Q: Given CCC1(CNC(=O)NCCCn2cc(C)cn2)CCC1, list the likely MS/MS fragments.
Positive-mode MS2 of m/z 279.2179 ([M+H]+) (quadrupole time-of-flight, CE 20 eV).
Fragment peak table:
> 30 %: 166.0981 [C8H12N3O+]. 5–30 %: 123.0920 [C7H11N2+], 114.1280 [C7H16N+], 197.1656 [C11H21N2O+], 140.1187 [C7H14N3+], 279.2187 [C15H27N4O+]. ≤ 5 %: 97.1012 [C7H13+].
